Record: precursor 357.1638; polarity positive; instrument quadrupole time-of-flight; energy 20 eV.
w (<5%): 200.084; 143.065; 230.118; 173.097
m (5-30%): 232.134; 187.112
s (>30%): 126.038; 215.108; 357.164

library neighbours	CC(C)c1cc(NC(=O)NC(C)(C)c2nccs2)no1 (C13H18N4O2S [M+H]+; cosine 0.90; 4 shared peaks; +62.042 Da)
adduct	[M+H]+
neutral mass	356.1558
formula	C20H24N2O2S
smiles	Cc1cc2c(cc1C)C1(CCO2)CC1C(=O)NC(C)(C)c1nccs1
